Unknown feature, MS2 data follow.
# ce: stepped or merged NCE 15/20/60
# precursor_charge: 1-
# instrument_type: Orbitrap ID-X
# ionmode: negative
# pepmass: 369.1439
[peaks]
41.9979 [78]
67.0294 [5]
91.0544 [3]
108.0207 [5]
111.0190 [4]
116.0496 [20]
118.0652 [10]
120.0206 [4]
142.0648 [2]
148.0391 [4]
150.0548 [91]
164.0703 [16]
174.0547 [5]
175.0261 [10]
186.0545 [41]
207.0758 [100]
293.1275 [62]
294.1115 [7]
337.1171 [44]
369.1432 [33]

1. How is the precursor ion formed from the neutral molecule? [M-H]-
2. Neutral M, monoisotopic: 370.1529
3. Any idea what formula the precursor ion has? C20H21N2O5-
4. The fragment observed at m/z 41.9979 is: CNO-
5. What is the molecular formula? C20H22N2O5
6. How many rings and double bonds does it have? 11
7. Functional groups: ester, amide, methoxy, benzene ring
8. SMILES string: c1cccc(CC(NC(=O)CNC(=O)c2ccc(OC)cc2)C(=O)OC)c1
